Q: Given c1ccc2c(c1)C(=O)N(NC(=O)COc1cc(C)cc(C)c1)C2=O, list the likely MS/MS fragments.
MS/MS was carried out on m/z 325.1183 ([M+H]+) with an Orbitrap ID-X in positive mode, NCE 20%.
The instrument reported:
135.080 24 C9H11O+
163.050 6 C8H7N2O2+
163.075 18 C10H11O2+
175.050 100 C9H7N2O2+
247.087 7 C16H11N2O+
325.117 76 C18H17N2O4+
